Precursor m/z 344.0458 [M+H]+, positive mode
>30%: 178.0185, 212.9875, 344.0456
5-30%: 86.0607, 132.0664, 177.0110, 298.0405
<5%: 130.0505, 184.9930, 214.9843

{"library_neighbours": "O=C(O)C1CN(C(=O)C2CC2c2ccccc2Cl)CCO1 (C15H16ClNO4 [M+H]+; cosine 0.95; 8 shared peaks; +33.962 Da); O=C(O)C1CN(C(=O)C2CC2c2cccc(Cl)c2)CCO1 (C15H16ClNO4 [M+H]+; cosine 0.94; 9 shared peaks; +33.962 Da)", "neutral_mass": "343.0378", "candidate_formulas": "C15H15Cl2NO4 (+2.1 ppm), C8H17ClF2NO7P (-4.1 ppm), C15H10FN5S2 (+6.9 ppm), C20H4F3N3 (+8.1 ppm), C13H14Cl2F3NO2 (+9.2 ppm); 112 CHNOPSFCl formulas within 10 ppm", "formula": "C15H15Cl2NO4", "fragments": "298.0405 C14H14Cl2NO2+; 212.9875 C10H7Cl2O+; 132.0664 C5H10NO3+", "name": "4-[2-(2,4-dichlorophenyl)cyclopropanecarbonyl]morpholine-2-carboxylic acid", "smiles": "O=C(O)C1CN(C(=O)C2CC2c2ccc(Cl)cc2Cl)CCO1", "instrument": "Bruker timsTOF Pro 2", "collision_energy": "20 eV", "ccs": "174.0"}
